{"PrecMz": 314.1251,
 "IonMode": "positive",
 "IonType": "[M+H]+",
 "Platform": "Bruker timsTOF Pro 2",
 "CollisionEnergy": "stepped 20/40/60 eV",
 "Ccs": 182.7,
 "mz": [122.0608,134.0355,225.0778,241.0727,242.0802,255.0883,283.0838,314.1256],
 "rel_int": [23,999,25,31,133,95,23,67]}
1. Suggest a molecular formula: C15H15N5O3
2. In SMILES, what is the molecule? CNC(=O)COc1ccc(NC(=O)c2ccn(CC#N)n2)cc1
3. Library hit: 1-(cyanomethyl)-N-{4-[(methylcarbamoyl)methoxy]phenyl}-1H-pyrazole-3-carboxamide
